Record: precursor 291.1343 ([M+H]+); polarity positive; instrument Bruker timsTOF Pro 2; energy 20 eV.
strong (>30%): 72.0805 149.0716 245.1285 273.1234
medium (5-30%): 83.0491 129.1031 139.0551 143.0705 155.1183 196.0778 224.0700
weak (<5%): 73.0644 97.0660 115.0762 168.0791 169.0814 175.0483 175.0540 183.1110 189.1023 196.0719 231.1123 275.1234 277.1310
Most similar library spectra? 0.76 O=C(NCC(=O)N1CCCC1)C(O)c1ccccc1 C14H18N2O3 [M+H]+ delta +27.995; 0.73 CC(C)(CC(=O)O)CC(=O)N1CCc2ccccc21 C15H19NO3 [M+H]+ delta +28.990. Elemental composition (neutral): C15H18N2O4. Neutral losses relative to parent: H2O (water) to 273.1234, CH2O2 (formic acid (or H2O + CO)) to 245.1285. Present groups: carboxylic acid, amide, methoxy, nitrile, benzene ring. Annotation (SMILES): COc1ccc(C#N)cc1NC(=O)CC(C)(C)CC(=O)O. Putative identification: 4-[(5-cyano-2-methoxyphenyl)carbamoyl]-3,3-dimethylbutanoic acid.
